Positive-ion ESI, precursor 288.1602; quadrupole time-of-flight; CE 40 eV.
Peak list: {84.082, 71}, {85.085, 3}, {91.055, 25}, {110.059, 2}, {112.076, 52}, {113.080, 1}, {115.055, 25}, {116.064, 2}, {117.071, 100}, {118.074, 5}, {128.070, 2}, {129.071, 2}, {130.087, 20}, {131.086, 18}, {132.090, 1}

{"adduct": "[M+H]+", "formula": "C17H21NO3", "smiles": "O=C(O)C1CCCN(C(=O)CCC=Cc2ccccc2)C1"}
